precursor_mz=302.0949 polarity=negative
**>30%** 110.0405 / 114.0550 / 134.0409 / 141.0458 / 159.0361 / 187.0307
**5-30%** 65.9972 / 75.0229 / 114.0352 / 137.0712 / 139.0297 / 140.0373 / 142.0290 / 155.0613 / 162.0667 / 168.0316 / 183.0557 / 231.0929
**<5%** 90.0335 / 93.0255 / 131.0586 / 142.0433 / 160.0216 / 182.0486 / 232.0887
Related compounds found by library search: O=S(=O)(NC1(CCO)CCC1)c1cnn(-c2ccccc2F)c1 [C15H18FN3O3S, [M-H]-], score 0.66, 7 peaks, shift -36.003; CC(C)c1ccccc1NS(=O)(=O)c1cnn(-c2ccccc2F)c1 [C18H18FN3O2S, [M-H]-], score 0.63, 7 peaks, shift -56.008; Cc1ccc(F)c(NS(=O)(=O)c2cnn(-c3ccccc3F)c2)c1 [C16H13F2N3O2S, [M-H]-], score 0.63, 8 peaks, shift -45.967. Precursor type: [M-H]-. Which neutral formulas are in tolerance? C16H18NO3P (-0.8 ppm), C15H14FN3O3 (+0.8 ppm), C8H20ClFN5O2P (-1.8 ppm), C9H23Cl2N5S (-9.7 ppm); 47 CHNOPSFCl formulas within 10 ppm. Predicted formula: C15H14FN3O3. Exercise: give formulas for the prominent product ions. 159.0361 C9H4FN2-, 141.0458 C9H5N2-, 114.0550 C5H8NO2-. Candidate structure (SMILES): O=C(O)C1CCCN1C(=O)c1cnn(-c2ccccc2F)c1. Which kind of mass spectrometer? Bruker timsTOF Pro 2. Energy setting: 60 eV. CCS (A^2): 170.9.
